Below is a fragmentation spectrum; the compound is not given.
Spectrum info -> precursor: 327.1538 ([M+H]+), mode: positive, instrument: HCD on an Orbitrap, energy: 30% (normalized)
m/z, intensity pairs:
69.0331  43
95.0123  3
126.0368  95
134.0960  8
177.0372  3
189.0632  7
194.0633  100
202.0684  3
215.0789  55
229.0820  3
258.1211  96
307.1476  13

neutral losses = FH (hydrogen fluoride) to 307.1476
formula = C14H17F3N6
smiles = FC(F)(F)c1ccc(N2CCN(CCn3ccnn3)CC2)nc1
